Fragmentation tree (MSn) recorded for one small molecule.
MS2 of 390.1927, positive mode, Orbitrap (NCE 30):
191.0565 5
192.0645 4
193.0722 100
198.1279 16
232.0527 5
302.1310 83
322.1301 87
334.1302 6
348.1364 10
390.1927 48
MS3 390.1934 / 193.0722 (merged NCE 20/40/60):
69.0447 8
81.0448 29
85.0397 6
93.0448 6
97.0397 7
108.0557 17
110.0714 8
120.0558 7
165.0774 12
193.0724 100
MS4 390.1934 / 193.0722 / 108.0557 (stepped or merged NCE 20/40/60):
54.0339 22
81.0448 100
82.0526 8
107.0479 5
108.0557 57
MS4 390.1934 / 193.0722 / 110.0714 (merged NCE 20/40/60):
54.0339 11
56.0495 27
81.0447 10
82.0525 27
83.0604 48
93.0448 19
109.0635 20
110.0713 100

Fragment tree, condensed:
C22H24N5O2+, minus C14H15N gives C8H9N4O2+, minus C3H3NO2 gives C5H6N3+
C22H24N5O2+, minus C14H15N gives C8H9N4O2+, minus C3HNO2 gives C5H8N3+
Question: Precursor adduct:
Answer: [M+H]+
Question: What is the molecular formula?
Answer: C22H23N5O2
Question: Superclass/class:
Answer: Organoheterocyclic compounds > Indoles and derivatives > Pyrroloindoles
Question: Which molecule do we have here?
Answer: Roquefortine C
Question: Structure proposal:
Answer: C=CC(C)(C)C12CC3C(=O)NC(=Cc4cnc[nH]4)C(=O)N3C1Nc1ccccc12
Question: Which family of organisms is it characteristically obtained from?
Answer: Trichocomaceae
